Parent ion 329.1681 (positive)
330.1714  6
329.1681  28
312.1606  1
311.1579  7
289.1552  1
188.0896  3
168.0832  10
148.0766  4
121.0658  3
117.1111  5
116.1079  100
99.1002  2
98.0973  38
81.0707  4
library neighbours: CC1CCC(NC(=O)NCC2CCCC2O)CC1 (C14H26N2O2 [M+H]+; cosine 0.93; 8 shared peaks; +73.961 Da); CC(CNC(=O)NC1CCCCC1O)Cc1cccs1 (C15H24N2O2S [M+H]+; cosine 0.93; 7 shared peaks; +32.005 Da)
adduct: [M+H]+
formula: C16H22F2N2O3
fragments: 311.1579 C16H21F2N2O2+; 188.0896 C9H12F2NO+; 116.1079 C6H14NO+; 98.0973 C6H12N+; 81.0707 C6H9+
neutral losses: H2O (water) to 311.1579
groups: alcohol; urea; benzene ring
smiles: O=C(NCCc1ccccc1OC(F)F)NC1CCCCC1O
instrument: Bruker timsTOF Pro 2
collision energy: 20 eV
ccs: 170.6
